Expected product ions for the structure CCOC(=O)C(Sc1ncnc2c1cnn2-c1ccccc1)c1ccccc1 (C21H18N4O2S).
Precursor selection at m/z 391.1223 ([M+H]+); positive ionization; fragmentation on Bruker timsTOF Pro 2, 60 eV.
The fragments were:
135.045:12[C8H7O2+] 121.011:4[C7H5S+] 107.049:53[C7H7O+] 91.054:40[C7H7+] 79.054:100[C6H7+] 77.038:27[C6H5+]
Ion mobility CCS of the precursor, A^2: 191.7
